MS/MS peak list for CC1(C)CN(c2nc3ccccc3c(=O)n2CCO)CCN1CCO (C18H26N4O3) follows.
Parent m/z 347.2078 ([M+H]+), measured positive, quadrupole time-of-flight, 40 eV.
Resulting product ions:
strong (>30%): 189.067
medium (5-30%): 88.076 146.024
weak (<5%): 260.140
